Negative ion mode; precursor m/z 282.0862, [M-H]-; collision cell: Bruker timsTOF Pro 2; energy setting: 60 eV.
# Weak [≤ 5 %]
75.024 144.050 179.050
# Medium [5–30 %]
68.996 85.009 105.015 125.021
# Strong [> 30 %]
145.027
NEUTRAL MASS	283.0932
PRECURSOR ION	C13H11F3N3O-
FRAGMENTS	145.027 C7H4F3-, 105.015 C7H2F-, 68.996 CF3-
FORMULA	C13H12F3N3O
RDBE	8
GROUPS	amide; benzene ring; pyrazole; trifluoromethyl
NAME	N-(1,3-dimethyl-1H-pyrazol-5-yl)-2-(trifluoromethyl)benzamide
SMILES	c1cccc(C(=O)Nc2cc(C)nn2C)c1C(F)(F)F
